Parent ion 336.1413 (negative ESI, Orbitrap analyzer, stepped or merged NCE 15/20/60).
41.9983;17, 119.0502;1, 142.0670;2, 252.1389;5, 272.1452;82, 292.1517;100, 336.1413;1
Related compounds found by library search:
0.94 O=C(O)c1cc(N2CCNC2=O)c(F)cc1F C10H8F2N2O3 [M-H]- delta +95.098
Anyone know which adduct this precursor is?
[M-H]-
Formula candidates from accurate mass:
C18H21F2NO3 (-1.1 ppm), C9H23F3N5O3P (-1.4 ppm), C13H27N3O3S2 (-2.4 ppm); 23 CHNOPSFCl formulas within 5 ppm
Elemental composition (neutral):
C18H21F2NO3
Characteristic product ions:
41.9983 = cyanate
What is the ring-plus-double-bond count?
8
Structural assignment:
O=C(C1CCC(F)(F)CC1)N1CCC(C(=O)O)(c2ccccc2)C1
Compound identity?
1-(4,4-difluorocyclohexanecarbonyl)-3-phenylpyrrolidine-3-carboxylic acid
